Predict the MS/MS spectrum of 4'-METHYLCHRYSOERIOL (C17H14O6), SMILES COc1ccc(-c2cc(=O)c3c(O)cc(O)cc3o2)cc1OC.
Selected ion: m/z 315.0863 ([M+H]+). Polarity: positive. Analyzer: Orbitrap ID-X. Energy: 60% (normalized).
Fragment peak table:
299.055;100.0 "C16H11O6+"
271.060;39.0 "C15H11O5+"
242.058;20.1 "C14H10O4+"
254.058;19.7 "C15H10O4+"
153.018;7.4 "C7H5O4+"
270.053;6.6 "C15H10O5+"
297.040;5.2
253.050;5.0 "C15H9O4+"
269.045;3.7 "C15H9O5+"
300.063;2.2 "C16H12O6+"
